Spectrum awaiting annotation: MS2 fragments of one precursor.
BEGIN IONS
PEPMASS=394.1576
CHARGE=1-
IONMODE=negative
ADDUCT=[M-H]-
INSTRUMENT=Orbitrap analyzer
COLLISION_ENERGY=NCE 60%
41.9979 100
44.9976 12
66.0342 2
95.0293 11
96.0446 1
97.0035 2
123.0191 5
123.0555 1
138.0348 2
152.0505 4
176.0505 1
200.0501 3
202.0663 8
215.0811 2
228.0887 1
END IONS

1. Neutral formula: C22H22FN3O3
2. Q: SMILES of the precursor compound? c1cc(CN2C(=O)NC3(CCCN(C(=O)c4cccc(F)c4)C3)C2=O)ccc1C
